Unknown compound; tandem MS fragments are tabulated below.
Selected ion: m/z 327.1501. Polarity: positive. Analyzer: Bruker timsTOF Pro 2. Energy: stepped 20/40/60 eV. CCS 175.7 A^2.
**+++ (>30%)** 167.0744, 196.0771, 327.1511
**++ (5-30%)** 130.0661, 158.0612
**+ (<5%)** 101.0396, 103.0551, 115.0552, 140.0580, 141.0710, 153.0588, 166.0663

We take [M+H]+, so the intact neutral weighs 327.1501 - 1.0073 = 326.1428 Da.
For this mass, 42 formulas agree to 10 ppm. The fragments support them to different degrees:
C19H19FN2O2 -0.7 ppm, 99%
C14H20ClFN6 +1.9 ppm, 97%
C22H18N2O +2.8 ppm, 99%
C12H16F2N8O +4.0 ppm, 98%
C19H22N2OS -7.5 ppm, 99%
Fragment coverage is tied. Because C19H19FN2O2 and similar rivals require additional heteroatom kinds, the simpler C22H18N2O is chosen (+2.8 ppm; RDBE 15).
Can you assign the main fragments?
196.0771 C13H10NO+, loss of C9H9N
167.0744 C12H9N+, loss of C10H10NO
166.0663 C12H8N+, loss of C10H11NO
158.0612 C10H8NO+, loss of C12H11N
130.0661 C9H8N+, loss of C13H11NO
Fragment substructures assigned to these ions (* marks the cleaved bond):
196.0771 *C(=O)c1cccc(-c2ccccn2)c1C
167.0744 *c1cccc(-c2ccccn2)c1C
166.0663 *c1cccc(-c2ccccn2)c1C
158.0612 *C(=O)N(C)c1cccc(C#C)c1
Pretty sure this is C#Cc1cccc(N(C)C(=O)c2cccc(-c3ccccn3)c2C)c1 - formula checks out as C22H18N2O.
